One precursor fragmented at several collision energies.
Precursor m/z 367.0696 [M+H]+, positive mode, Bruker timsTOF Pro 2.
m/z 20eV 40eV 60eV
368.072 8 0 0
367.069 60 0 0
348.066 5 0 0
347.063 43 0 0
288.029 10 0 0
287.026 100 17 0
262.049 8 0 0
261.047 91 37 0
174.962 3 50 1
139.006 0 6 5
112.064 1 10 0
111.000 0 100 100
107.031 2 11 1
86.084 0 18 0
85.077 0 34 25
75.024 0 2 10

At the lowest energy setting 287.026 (C11H12ClN2O3S+) is the base peak; at the highest, 111.000 (C6H4Cl+) is.
1. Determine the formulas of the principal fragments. 347.063 C14H17ClFN2O3S+; 287.026 C11H12ClN2O3S+; 174.962 C6H4ClO2S+; 111.000 C6H4Cl+; 107.031 C4H5F2O+; 86.084 C4H10N2+; 85.077 C4H9N2+
2. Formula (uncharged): C14H17ClF2N2O3S
3. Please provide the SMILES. CC(F)(F)CC(=O)N1CCN(S(=O)(=O)c2cccc(Cl)c2)CC1
